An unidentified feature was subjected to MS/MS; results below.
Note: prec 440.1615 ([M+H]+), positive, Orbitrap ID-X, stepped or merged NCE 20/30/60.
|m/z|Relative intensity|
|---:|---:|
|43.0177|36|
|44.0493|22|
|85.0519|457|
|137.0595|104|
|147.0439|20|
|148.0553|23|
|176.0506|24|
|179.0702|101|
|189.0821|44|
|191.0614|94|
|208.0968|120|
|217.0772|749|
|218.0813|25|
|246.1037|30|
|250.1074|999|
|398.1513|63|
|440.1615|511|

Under [M+H]+, neutral M equals 440.1615 - 1.0073 = 439.1542 Da.
A 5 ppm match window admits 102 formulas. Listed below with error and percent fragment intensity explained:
C21H24F3N3O2S +0.2 ppm, 100%
C23H22FN3O5 -0.3 ppm, 100%
C14H24F2N7O5P -0.5 ppm, 100%
C19H26F4NO4P +1.5 ppm, 100%
Rather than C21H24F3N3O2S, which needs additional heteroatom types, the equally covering C23H22FN3O5 is selected (-0.3 ppm, RDBE 14).
So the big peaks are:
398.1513 C21H21FN3O4+, loss of C2H2O
250.1074 C13H16NO4+, loss of C10H7FN2O
217.0772 C12H10FN2O+, loss of C11H13NO4
208.0968 C11H14NO3+, loss of C12H9FN2O2
191.0614 C10H8FN2O+, loss of C13H15NO4
189.0821 C11H10FN2+, loss of C12H13NO5
179.0702 C10H11O3+, loss of C13H12FN3O2
137.0595 C8H9O2+, loss of C15H14FN3O3
85.0519 C4H7NO+, loss of C19H16FN2O4
Interpreted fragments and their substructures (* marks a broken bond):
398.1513 *c1ccc(OCC(=O)NCCn2nc(-c3ccc(F)cc3)ccc2=O)c(OC)c1
250.1074 *CCNC(=O)COc1ccc(C(C)=O)cc1OC
217.0772 *CCn1nc(-c2ccc(F)cc2)ccc1=O
208.0968 *CCNC(=O)COc1ccc(*)cc1OC
Result: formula C23H22FN3O5, SMILES COc1cc(C(C)=O)ccc1OCC(=O)NCCn1nc(-c2ccc(F)cc2)ccc1=O
